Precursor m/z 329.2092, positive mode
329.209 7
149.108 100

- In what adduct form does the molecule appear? [M+H]+
- Neutral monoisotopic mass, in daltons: 328.2012
- State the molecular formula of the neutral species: C17H24N6O
- Major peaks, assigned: 149.108 C9H13N2+
- Degrees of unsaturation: 9
- Predicted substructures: amide, tertiary amine, piperazine, imidazole, pyrazole
- Name: 1-({2-methyl-5H,6H,7H,8H-imidazo[1,2-a]pyridin-3-yl}methyl)-4-(1H-pyrazole-3-carbonyl)piperazine
- Enter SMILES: C1CN(Cc2c(C)nc3n2CCCC3)CCN1C(=O)c1cc[nH]n1
- Which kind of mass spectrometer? Bruker timsTOF Pro 2
- Energy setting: 20 eV
- Collision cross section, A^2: 185.4
